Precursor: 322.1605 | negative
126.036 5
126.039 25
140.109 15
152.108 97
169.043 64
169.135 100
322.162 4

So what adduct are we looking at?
[M-H]-
What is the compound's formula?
C16H25N3O2S
Identify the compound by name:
N-cyclohexyl-3-({[(5-methylthiophen-2-yl)methyl]carbamoyl}amino)propanamide
Structure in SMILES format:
Cc1ccc(CNC(=O)NCCC(=O)NC2CCCCC2)s1
Which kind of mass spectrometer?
Bruker timsTOF Pro 2
Energy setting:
20 eV
CCS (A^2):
181.6
